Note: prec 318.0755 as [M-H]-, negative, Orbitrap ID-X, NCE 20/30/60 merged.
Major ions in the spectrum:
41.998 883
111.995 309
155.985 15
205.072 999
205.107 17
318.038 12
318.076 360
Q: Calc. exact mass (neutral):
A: 319.0836
Q: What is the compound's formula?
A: C14H14ClN5O2
Q: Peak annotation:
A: 205.072 C9H9N4O2-; 111.995 C5H3ClN-; 41.998 CNO-
Q: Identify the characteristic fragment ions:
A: 41.998 = cyanate
Q: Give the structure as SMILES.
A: Clc1ncccc1C(=O)NCCCNC(=O)c1cnccn1
